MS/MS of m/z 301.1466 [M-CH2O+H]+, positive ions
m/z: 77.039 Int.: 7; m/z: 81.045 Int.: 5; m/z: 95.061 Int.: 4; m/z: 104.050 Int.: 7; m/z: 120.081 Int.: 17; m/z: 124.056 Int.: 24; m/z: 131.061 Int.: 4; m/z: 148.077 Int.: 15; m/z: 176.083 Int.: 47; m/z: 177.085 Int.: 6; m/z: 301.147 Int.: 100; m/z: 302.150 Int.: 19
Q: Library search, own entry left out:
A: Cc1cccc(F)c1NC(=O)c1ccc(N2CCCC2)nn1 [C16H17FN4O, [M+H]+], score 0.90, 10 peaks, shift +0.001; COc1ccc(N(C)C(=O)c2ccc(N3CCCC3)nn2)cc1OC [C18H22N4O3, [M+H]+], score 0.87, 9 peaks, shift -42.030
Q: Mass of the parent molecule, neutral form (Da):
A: 330.1492
Q: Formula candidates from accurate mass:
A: C17H19FN4O2 (+2.1 ppm), C15H24FN2O3P (-2.9 ppm), C12H26O10 (-8.2 ppm); 50 CHNOPSFCl formulas within 10 ppm
Q: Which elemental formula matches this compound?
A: C17H19FN4O2
Q: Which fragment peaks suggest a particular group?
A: 77.039 = phenyl
Q: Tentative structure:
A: Cn1ccc(NC(=O)C2CCN(C(=O)c3ccc(F)cc3)CC2)n1
Q: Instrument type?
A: Bruker timsTOF Pro 2
Q: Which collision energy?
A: stepped 20/40/60 eV
Q: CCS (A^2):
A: 177.0
